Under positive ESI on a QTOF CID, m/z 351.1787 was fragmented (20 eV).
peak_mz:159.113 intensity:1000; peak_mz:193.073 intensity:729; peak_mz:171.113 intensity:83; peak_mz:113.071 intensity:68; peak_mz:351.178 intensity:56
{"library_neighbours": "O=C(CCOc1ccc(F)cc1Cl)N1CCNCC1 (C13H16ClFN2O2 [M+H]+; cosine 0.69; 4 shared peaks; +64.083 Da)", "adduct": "[M+H]+", "formula": "C15H22N6O4", "groups": "tertiary amine; carbamate; piperazine; imidazole; pyrimidine", "smiles": "CCOC(=O)N1CCN(Cc2nc3c([nH]2)c(=O)n(C)c(=O)n3C)CC1", "name": "ethyl 4-[(1,3-dimethyl-2,6-dioxo-2,3,6,7-tetrahydro-1H-purin-8-yl)methyl]piperazine-1-carboxylate"}
